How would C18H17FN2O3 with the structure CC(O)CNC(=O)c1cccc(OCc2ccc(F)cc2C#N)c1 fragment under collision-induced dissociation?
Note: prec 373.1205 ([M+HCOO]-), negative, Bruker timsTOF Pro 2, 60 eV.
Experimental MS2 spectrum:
160.040 = 5% / 148.041 = 100% / 146.026 = 5% / 134.041 = 3% / 120.026 = 11% / 118.030 = 7% / 105.035 = 10% / 92.027 = 4%
